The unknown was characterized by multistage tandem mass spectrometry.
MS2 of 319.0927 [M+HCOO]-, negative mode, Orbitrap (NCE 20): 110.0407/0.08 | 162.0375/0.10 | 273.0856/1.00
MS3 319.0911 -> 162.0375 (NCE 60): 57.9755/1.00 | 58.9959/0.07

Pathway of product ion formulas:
C16H16FN2O2S- -(C7H8FNO2)-> C9H8NS-
Formula: C15H15FN2S
Smiles: CC(NC(=S)Nc1ccc(F)cc1)c1ccccc1
Name: N-(4-fluorophenyl)-N'-(1-phenylethyl)thiourea
